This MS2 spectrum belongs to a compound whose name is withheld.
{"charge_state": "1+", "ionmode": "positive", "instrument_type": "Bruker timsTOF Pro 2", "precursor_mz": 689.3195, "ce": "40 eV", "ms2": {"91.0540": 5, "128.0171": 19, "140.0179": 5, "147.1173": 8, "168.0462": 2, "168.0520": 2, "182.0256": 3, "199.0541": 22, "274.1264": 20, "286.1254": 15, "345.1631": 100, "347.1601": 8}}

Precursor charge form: [2M+H]+. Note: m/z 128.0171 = C5H6NOS+. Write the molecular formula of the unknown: C19H24N2O2S. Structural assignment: c1(CNC(C)=O)ccc(C(=O)NC(C)C(C)(C)c2ccccc2)s1. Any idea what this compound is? 5-(acetamidomethyl)-N-(3-methyl-3-phenylbutan-2-yl)thiophene-2-carboxamide.
